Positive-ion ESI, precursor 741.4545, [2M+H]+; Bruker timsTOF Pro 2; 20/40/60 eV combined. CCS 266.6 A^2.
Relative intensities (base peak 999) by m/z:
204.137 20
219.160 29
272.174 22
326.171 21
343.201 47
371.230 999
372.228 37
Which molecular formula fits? C18H26N8O
Exercise: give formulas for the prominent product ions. 371.230 C18H27N8O+; 343.201 C16H23N8O+
Substructures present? amide, tertiary amine, pyrrolidine, pyrimidine
Write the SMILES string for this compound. Cc1nc(C(=O)N2CCn3cnnc3C2)nc(N2CCC(N(C)C)C2)c1C
